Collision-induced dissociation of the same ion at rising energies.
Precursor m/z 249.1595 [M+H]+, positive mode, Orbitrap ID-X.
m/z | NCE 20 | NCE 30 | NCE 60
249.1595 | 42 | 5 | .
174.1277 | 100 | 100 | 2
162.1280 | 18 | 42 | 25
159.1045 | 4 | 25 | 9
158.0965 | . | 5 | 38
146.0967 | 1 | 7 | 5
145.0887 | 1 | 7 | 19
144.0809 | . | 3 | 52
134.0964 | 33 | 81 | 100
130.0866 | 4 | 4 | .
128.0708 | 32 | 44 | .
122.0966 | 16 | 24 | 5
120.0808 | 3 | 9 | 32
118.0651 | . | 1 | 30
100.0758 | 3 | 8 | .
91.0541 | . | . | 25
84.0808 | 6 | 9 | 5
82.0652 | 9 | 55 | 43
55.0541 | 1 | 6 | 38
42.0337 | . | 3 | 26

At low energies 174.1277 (C12H16N+) dominates the spectrum; 134.0964 (C9H12N+) does so at high energies.
Fragment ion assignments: 174.1277 C12H16N+, 162.1280 C11H16N+, 159.1045 C11H13N+, 158.0965 C11H12N+, 145.0887 C10H11N+, 144.0809 C10H10N+, 134.0964 C9H12N+, 128.0708 C6H10NO2+. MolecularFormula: C14H20N2O2. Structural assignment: CCC1CN(C)c2ccccc2CN1CC(=O)O.
